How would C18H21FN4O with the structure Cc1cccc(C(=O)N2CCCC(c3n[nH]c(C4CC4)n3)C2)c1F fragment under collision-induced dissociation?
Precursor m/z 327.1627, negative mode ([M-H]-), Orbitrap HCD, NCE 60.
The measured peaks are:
mz: 41.9981, 121.0641, 89.0391, 109.0454, 162.1032, 147.0797, 134.0719, 65.0140, 66.0344, 41.0141, 160.0875
Rel. Int.: 1.000, 0.946, 0.790, 0.665, 0.378, 0.370, 0.331, 0.300, 0.289, 0.249, 0.219
